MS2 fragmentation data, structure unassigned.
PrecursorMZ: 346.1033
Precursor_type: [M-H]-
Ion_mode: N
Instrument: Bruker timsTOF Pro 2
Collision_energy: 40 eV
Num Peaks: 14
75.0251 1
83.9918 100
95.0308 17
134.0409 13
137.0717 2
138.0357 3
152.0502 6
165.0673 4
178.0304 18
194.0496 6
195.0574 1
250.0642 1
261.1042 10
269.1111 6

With [M-H]- as the ion type, we get M = 346.1033 + 1.0073 = 347.1106.
Exam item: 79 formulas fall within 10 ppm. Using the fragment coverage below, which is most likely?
C17H18FN3O2S +0.6 ppm, 100%
C14H19F2N3O3S -2.7 ppm, 100%
C10H15F2N9OS +5.0 ppm, 100%
Fragments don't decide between C17H18FN3O2S and C14H19F2N3O3S here. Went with C17H18FN3O2S (+0.6 ppm, RDBE 10).
Fragments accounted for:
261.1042 C14H14FN2O2-, loss of C3H3NS
178.0304 C9H5FNO2-, loss of C8H12N2S
134.0409 C8H5FN-, loss of C9H12N2O2S
95.0308 C6H4F-, loss of C11H13N3O2S
83.9918 C3H2NS-, loss of C14H15FN2O2
Possible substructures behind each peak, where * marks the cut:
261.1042 *C1(NC(=O)CNC(=O)c2cccc(F)c2)CCCC1
178.0304 *C(=O)CNC(=O)c1cccc(F)c1
95.0308 *c1cccc(F)c1
83.9918 *c1nccs1
What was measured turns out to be O=C(CNC(=O)c1cccc(F)c1)NC1(c2nccs2)CCCC1, i.e. C17H18FN3O2S.
